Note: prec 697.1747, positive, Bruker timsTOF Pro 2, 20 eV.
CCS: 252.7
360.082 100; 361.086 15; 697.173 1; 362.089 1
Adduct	[2M+Na]+
Formula	C17H14F3NO3
Rdbe	10
